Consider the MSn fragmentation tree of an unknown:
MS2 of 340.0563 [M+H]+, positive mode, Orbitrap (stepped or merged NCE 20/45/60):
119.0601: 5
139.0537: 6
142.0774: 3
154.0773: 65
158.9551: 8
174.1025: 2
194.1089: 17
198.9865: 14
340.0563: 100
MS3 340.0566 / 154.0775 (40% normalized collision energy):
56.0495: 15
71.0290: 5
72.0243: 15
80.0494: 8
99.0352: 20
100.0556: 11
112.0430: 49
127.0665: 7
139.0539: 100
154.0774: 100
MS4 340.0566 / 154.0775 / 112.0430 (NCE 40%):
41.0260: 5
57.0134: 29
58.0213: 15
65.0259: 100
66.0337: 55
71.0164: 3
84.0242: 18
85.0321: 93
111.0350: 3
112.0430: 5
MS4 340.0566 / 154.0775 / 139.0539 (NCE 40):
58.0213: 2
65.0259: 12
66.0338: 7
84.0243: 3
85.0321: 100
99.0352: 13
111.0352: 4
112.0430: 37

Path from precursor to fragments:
C13H16BrFN5+, minus C6H7BrN2 gives C7H9FN3+, minus C2H4N gives C5H5FN2+
C13H16BrFN5+, minus C6H7BrN2 gives C7H9FN3+, minus CH3 gives C6H6FN3+
Formula: C13H15BrFN5
Smiles: CCc1ncnc(N2CC(Cn3cc(Br)cn3)C2)c1F
Name: 4-{3-[(4-bromo-1H-pyrazol-1-yl)methyl]azetidin-1-yl}-6-ethyl-5-fluoropyrimidine
